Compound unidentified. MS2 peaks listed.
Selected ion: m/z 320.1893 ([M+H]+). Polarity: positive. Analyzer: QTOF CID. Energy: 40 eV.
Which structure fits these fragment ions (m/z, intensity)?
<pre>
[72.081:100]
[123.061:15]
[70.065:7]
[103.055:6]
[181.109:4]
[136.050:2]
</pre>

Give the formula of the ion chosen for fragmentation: C16H23FN5O+. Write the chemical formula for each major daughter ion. 123.061 C8H8F+; 72.081 C4H10N+; 70.065 C4H8N+. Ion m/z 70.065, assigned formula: C4H8N+. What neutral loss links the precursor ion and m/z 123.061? C8H15N5O. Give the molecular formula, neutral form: C16H22FN5O. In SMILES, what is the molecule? CN(C)CCn1ccc(NC(=O)NCCc2cccc(F)c2)n1.
